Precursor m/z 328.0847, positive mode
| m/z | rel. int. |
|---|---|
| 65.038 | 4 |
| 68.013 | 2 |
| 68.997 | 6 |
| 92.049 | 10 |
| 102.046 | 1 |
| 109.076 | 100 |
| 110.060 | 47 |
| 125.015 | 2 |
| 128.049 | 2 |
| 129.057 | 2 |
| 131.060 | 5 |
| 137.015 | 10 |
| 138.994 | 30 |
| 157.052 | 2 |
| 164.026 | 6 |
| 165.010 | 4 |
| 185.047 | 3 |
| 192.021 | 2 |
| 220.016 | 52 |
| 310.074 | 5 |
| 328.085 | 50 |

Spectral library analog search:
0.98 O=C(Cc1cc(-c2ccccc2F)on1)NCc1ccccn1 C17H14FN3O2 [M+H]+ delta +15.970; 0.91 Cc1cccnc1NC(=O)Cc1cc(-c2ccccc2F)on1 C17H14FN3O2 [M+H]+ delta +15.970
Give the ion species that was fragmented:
[M+H]+
MONOISOTOPIC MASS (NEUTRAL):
327.0775
Candidate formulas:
C17H14ClN3O2 (-0.1 ppm), C8H16ClFN7O2P (-0.4 ppm), C12H11F2N5O4 (-1.5 ppm), C9H17F4NO5S (+3.3 ppm); 33 CHNOPSFCl formulas within 5 ppm
What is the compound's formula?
C17H14ClN3O2
Any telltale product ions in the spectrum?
125.015 = chlorobenzyl
Top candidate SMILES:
O=C(Cc1cc(-c2ccc(Cl)cc2)on1)NCc1ccccn1
MS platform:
Orbitrap ID-X
Which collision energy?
stepped or merged NCE 20/30/60
